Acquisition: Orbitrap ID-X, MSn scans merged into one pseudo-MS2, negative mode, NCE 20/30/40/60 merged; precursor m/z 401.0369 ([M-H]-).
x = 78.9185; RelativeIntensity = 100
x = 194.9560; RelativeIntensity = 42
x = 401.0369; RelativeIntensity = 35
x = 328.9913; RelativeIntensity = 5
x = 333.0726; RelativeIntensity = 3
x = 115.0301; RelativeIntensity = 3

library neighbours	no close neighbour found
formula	C16H15BrN6O2
diagnostic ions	78.9185 = bromide
smiles	C(C(=O)NC)n1cc(Nc2cc(Oc3ccccc3Br)ncn2)cn1
